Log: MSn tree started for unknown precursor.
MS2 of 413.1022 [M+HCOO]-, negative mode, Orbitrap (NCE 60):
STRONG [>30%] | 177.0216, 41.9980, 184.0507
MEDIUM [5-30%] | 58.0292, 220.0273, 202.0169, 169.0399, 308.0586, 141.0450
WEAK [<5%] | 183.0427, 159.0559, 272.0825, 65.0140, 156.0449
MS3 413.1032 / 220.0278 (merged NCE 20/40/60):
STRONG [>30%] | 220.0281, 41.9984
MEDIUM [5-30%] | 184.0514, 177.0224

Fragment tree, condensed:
C20H18ClN4O4-, minus C10H11NO3 gives C10H7ClN3O-
Formula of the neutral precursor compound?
C19H17ClN4O2
Give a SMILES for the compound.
NC(=O)CC(NC(=O)c1cn[nH]c1-c1ccccc1Cl)c1ccccc1
